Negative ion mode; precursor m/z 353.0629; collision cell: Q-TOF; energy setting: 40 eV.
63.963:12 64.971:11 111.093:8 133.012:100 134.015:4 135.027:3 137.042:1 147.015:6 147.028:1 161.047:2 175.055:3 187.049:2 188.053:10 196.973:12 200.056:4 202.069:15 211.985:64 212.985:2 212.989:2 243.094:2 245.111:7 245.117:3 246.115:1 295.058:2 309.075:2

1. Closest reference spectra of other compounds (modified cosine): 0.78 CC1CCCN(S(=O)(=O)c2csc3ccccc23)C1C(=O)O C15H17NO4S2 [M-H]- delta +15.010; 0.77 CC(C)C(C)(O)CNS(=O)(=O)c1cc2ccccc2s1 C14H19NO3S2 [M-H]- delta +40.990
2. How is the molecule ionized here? [M-H]-
3. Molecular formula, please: C15H18N2O4S2
4. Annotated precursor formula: C15H17N2O4S2-
5. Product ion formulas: 211.985 C8H6NO2S2-; 196.973 C8H5O2S2-; 133.012 C8H5S-; 64.971 HO2S-; 63.963 O2S-
6. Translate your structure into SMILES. OC(=O)CN1CCC(NS(=O)(=O)c2csc3ccccc23)CC1
7. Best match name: 2-[4-(1-benzothiophene-3-sulfonamido)piperidin-1-yl]acetic acid
